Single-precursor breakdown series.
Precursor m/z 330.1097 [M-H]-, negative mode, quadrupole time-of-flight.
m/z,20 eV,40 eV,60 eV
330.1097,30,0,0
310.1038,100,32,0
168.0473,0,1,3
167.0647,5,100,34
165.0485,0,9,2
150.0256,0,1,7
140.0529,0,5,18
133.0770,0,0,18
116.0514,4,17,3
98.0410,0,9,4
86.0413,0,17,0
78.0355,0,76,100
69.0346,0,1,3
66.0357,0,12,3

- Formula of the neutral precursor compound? C14H19F2N3O2S
- Give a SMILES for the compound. CC1CCc2nc(NC(=O)N3CCOCC(F)(F)C3)sc2C1
